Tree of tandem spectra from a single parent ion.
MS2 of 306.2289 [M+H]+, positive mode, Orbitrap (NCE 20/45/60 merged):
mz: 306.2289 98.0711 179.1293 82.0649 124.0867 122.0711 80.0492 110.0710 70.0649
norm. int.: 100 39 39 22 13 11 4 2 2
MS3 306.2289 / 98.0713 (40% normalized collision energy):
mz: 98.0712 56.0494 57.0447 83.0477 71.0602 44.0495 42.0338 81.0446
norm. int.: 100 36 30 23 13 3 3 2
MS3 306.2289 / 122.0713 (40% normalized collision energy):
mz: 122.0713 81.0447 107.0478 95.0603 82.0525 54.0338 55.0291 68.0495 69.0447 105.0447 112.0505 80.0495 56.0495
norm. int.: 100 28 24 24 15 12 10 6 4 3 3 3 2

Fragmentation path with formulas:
C16H28N5O+, minus C12H20N2O gives C4H8N3+
C16H28N5O+, minus C10H20N2O gives C6H8N3+
1. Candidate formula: C16H27N5O
2. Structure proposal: C(=O)(CN1CCN(c2nccn2C)CC1)NC1CCCCC1
